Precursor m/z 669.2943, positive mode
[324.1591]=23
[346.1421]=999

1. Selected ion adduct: [2M+Na]+
2. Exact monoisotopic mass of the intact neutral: 323.1521
3. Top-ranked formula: C20H21NO3
4. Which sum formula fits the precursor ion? C40H42N2NaO6+
5. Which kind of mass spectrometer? Bruker timsTOF Pro 2
6. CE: 40 eV
7. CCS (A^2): 250.1
